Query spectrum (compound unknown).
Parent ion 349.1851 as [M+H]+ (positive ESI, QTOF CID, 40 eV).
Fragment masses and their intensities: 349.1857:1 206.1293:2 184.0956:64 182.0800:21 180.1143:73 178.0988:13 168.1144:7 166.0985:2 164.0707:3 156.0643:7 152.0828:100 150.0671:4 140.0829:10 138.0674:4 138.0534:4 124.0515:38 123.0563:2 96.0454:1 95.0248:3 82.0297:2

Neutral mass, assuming [M+H]+: 349.1851 - 1.0073 = 348.1778 Da.
Mass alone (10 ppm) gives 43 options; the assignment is C15H23F3N4O2, error +1.5 ppm, RDBE 5.
Key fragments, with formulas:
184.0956 C7H13F3NO+, loss of C8H11N3O
182.0800 C7H11F3NO+, loss of C8H13N3O
156.0643 C5H9F3NO+, loss of C10H15N3O
138.0534 C5H7F3N+, loss of C10H17N3O2
Correct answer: FC(F)(F)C(C)(O)CN1CCCN(c2nccc(OCC)n2)CC1 with formula C15H23F3N4O2
